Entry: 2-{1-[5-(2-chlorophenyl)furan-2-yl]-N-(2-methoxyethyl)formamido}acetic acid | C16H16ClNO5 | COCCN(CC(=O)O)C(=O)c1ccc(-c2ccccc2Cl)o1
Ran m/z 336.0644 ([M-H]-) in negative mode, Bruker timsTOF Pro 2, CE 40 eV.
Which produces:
177.0108 999 C10H6ClO-
180.0669 581 C9H10NO3-
135.0009 243
148.0407 167 C8H6NO2-
260.0475 152 C14H11ClNO2-
292.0739 142 C15H15ClNO3-
202.9914 90 C11H4ClO2-
91.9896 53
152.0728 37 C8H10NO2-
234.0305 34
133.0126 27
196.0402 23 C12H6NO2-
Collision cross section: 189.9
